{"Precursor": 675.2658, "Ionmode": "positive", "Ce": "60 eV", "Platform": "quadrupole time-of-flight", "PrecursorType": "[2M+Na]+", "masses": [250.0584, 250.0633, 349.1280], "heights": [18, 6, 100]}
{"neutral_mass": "326.1379", "formula": "C17H18N4O3", "fragments": "349.1280 C17H18N4NaO3+; 250.0584 C12H9N3NaO2+", "rdbe": "11", "smiles": "CC(=O)NC(C)(C)c1noc(Cc2coc(-c3ccccc3)n2)n1", "name": "N-(2-{5-[(2-phenyl-1,3-oxazol-4-yl)methyl]-1,2,4-oxadiazol-3-yl}propan-2-yl)acetamide"}
